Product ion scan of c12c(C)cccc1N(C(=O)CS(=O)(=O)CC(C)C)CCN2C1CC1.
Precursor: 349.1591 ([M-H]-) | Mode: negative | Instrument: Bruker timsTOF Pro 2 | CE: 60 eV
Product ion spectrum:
"m/z","Relative"
"103.957","999"
"130.065","99"
"131.062","176"
"145.075","73"
"147.095","52"
"157.079","48"
"161.028","160"
"161.036","39"
Ion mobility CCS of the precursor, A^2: 186.3
